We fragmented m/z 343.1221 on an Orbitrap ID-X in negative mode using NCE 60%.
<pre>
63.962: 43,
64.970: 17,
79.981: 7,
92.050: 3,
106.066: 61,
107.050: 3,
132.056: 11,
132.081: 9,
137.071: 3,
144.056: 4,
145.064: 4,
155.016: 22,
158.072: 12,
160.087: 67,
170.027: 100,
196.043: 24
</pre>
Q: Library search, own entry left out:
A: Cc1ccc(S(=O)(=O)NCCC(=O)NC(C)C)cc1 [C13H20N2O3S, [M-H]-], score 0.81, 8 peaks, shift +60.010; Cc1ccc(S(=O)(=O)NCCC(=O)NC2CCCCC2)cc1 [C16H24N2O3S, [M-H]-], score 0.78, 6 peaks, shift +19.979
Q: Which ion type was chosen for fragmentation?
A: [M-H]-
Q: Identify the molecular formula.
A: C17H20N4O2S
Q: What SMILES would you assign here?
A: Cc1cc2ncc(CCCNS(=O)(=O)c3cccc(C)c3)cn2n1
